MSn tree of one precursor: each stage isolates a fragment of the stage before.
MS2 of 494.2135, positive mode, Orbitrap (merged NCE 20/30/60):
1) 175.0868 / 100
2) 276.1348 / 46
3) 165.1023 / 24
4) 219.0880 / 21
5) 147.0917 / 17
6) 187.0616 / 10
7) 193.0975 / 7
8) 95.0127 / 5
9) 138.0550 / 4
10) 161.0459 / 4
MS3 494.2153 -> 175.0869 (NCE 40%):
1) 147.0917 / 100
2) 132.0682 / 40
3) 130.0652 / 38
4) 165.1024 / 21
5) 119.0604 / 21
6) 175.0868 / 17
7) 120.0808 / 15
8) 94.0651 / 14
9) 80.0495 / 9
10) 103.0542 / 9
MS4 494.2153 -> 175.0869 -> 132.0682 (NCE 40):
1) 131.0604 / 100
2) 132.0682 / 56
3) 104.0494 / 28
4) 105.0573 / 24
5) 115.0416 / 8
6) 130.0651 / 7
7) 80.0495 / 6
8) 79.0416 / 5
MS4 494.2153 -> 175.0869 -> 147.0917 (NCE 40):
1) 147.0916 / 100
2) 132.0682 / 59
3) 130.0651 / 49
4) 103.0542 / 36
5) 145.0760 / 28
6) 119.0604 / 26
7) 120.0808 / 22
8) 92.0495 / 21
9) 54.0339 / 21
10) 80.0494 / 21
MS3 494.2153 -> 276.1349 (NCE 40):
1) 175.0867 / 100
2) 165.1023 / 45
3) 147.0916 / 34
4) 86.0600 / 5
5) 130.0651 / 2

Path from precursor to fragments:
C24H28N7O5+ -(C14H17N5O4)-> C10H11N2O+ -(C2H3O)-> C8H8N2+
C24H28N7O5+ -(C14H17N5O4)-> C10H11N2O+ -(CO)-> C9H11N2+
C24H28N7O5+ -(C10H10N4O2)-> C14H18N3O3+
{"adduct": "[M+H]+", "formula": "C24H27N7O5", "smiles": "COCCNc1cc(NC(=O)N2CCCc3cc(CN4CCOCC4=O)c(C=O)nc32)ncc1C#N", "name": "FGFR4-IN-1"}
